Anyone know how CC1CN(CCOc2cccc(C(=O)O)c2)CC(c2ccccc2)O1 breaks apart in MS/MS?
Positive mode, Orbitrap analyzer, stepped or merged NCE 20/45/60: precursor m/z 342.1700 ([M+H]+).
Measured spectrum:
> 59.0490/7
> 70.0649/6
> 72.0805/90
> 91.0540/26
> 103.0541/11
> 105.0697/20
> 115.0541/6
> 117.0573/6
> 117.0698/18
> 118.0650/6
> 121.0647/7
> 128.0619/8
> 129.0698/7
> 130.0651/11
> 132.0807/25
> 144.0808/9
> 146.0963/9
> 158.0965/7
> 160.1120/10
> 342.1692/100
